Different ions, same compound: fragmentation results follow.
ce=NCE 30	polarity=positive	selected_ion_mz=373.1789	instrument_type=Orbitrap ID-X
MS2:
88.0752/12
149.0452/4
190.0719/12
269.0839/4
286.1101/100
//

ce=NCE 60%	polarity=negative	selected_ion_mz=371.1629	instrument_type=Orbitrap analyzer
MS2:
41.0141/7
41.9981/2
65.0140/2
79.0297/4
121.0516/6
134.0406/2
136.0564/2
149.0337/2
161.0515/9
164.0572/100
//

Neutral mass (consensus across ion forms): 372.1716 from 373.1789 as [M+H]+; 372.1702 from 371.1629 as [M-H]-
- Formula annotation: C18H21FN6O2
- Top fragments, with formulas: from the [M-H]- precursor, 164.0572 C6H6N5O-, 121.0516 C5H5N4-
- Identify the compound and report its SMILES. Cn1ncc2c(=O)[nH]c(NCC(c3ccc(F)cc3)N3CCOCC3)nc21
